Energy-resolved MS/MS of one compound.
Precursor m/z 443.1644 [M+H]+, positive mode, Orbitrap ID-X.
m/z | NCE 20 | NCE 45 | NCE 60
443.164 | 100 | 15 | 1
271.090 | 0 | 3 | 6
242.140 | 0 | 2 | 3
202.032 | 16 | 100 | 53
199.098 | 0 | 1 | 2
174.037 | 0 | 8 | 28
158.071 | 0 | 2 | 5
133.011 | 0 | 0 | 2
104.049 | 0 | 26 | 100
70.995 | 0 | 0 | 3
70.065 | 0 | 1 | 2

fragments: 202.032 C11H8NOS+; 174.037 C10H8NS+
formula: C24H22N6OS
smiles: Cc1nc(-c2ccccc2)sc1C(=O)N1CCN(c2ccc(-c3ccncc3)nn2)CC1
